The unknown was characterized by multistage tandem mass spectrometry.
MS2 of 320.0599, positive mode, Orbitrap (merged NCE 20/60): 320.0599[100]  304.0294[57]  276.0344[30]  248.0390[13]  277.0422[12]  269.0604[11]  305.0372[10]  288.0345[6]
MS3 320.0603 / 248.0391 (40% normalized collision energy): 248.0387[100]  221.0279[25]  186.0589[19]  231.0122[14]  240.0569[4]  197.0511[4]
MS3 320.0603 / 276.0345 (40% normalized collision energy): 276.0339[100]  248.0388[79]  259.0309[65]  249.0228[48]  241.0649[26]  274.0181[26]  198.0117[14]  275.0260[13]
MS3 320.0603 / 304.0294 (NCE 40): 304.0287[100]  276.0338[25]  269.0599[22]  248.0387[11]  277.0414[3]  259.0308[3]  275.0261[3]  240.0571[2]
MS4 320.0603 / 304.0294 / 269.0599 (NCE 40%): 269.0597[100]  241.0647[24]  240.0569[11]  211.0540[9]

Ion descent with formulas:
C15H12ClFN3O2+, minus C2H4O gives C13H8ClFN3O+
C15H12ClFN3O2+, minus CH4 gives C14H8ClFN3O2+, minus Cl gives C14H8FN3O2+
Question: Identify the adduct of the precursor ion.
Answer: [M+H]+
Question: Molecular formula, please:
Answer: C15H11ClFN3O2
Question: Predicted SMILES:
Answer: COc1cc2ncnc(Nc3ccc(F)c(Cl)c3)c2cc1O
